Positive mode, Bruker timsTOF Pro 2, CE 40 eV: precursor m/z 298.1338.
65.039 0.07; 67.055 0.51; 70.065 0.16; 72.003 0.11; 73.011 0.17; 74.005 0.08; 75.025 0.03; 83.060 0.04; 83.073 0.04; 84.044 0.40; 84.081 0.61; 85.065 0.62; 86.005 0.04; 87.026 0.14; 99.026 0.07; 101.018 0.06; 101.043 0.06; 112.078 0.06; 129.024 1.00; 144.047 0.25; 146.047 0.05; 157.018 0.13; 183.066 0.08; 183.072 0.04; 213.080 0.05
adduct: [M+H]+
neutral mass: 297.1259
formula: C12H19N5O2S
smiles: C=CCNC(=O)C(C)Sc1nnnn1C1CCOCC1
